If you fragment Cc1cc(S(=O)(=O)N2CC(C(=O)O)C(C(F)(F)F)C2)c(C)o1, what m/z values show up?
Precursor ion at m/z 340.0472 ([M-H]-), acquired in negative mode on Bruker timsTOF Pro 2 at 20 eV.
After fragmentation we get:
```text
(109.028 11)
(133.011 9)
(159.013 7)
(174.023 17)
(186.023 30)
(206.028 2)
(236.039 3)
(256.045 3)
(276.052 11)
(296.058 100)
(320.041 4)
(340.047 46)
```
